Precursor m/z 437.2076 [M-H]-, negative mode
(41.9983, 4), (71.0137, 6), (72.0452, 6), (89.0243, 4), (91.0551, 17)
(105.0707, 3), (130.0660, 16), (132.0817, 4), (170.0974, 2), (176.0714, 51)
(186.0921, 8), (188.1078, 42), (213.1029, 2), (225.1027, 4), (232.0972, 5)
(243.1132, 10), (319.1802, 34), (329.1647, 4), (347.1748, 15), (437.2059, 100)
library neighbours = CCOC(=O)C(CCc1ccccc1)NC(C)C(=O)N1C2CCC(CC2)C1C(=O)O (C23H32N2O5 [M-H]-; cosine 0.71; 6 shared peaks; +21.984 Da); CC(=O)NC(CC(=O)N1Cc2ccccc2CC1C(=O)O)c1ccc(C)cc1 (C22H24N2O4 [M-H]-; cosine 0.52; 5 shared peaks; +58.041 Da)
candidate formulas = C20H31ClN6O3 (+0.6 ppm), C25H30N2O5 (-1.4 ppm), C14H32F2N4O9 (+2.6 ppm), C18H35F5N2S2 (-3.0 ppm); 64 CHNOPSFCl formulas within 5 ppm
formula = C25H30N2O5
class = Organic acids and derivatives > Carboxylic acids and derivatives > Amino acids, peptides, and analogues
smiles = CCOC(=O)C(CCc1ccccc1)NC(C)C(=O)N1Cc2ccccc2CC1C(=O)O
name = quinapril
instrument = Orbitrap ID-X, MSn scans merged into one pseudo-MS2
collision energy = NCE 20/30/40/60 merged
